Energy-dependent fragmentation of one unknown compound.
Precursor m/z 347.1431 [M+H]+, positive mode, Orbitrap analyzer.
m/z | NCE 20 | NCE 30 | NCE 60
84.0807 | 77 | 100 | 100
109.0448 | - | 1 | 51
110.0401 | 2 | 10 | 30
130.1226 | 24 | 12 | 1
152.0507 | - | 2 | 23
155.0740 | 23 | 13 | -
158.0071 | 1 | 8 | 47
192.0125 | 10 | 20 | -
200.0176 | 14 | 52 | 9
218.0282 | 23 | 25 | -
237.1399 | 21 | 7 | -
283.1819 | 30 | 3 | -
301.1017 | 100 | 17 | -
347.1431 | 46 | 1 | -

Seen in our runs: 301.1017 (C13H18FN2O3S+) tops the low-energy scan, 84.0807 (C5H10N+) tops the high-energy scan.
Q: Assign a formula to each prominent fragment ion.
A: 301.1017 C13H18FN2O3S+, 218.0282 C8H9FNO3S+, 200.0176 C8H7FNO2S+, 158.0071 C6H5FNOS+, 152.0507 C8H7FNO+, 130.1226 C7H16NO+, 110.0401 C6H5FN+, 109.0448 C7H6F+
Q: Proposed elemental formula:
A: C15H23FN2O4S
Q: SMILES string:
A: CCOC1CCCN(S(=O)(=O)c2cc(F)ccc2NCCO)C1
